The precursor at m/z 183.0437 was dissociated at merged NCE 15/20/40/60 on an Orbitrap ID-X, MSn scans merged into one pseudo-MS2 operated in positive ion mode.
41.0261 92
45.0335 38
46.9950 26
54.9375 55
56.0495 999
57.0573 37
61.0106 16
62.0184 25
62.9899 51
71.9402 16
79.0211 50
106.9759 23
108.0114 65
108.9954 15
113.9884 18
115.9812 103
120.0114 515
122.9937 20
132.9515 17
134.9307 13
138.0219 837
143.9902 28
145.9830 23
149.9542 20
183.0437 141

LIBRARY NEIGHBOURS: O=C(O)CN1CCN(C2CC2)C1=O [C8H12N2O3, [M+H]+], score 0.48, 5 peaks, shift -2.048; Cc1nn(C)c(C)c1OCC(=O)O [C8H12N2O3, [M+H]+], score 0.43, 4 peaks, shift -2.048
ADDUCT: [M+H]+
FORMULA: C4H10N2O4S
FRAGMENTS: 138.0219 C3H8NO3S+; 120.0114 C3H6NO2S+; 56.0495 C3H6N+
GROUPS: amide; secondary amine; sulfonic acid
SMILES: NC(=O)CNCCS(=O)(=O)O
